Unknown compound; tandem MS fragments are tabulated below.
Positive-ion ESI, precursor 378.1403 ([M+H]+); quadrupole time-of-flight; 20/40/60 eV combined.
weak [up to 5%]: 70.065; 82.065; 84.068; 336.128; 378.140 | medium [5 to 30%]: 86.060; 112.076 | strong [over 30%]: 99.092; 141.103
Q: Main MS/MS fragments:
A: 141.103 C7H13N2O+, 112.076 C6H10NO+, 99.092 C5H11N2+, 86.060 C4H8NO+, 70.065 C4H8N+
Q: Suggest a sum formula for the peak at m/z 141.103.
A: C7H13N2O+
Q: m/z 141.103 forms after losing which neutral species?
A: C10H8FN3OS
Q: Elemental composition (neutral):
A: C17H20FN5O2S
Q: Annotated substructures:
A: amide; tertiary amine; benzene ring; piperazine; aryl fluoride
Q: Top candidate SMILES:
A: CC(=O)N1CCN(Cc2nnc(C(=O)NCc3ccc(F)cc3)s2)CC1
